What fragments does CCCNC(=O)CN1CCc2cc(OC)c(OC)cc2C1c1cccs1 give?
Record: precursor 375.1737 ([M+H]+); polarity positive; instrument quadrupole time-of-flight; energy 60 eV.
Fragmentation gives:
mz_array: [97.0111, 132.0574, 146.0617, 160.0761, 176.0737, 190.0868, 213.0371]
intensity_array: [999, 246, 305, 366, 689, 473, 491]
CCS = 193.5
